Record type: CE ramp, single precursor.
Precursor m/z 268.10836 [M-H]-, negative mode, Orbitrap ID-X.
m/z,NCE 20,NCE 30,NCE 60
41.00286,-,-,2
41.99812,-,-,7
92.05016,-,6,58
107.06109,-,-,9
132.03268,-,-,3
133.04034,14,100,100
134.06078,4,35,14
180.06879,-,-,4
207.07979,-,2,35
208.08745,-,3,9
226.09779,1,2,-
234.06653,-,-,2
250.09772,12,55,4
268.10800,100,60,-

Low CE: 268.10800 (C15H14N3O2-) most intense. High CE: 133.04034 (C7H5N2O-) most intense.
FRAGMENTS	250.09772 C15H12N3O-, 207.07979 C13H9N3-, 134.06078 C8H8NO-, 133.04034 C7H5N2O-, 92.05016 C6H6N-
FORMULA	C15H15N3O2
SMILES	c1ccc(N)c(NC(=O)c2ccc(NC(C)=O)cc2)c1
NAME	Tacedinaline
